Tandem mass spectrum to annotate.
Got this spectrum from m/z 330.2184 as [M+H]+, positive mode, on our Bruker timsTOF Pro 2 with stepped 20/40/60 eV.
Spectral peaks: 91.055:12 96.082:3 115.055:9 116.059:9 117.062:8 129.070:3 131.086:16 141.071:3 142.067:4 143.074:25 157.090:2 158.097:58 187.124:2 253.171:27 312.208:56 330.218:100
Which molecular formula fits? C19H27N3O2. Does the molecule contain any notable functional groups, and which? amide, alcohol, tertiary amine, nitrile, benzene ring, piperidine. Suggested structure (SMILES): CNC(=O)CC1(O)CCCN(Cc2ccccc2C(C)(C)C#N)C1. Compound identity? 2-(1-{[2-(1-cyano-1-methylethyl)phenyl]methyl}-3-hydroxypiperidin-3-yl)-N-methylacetamide.
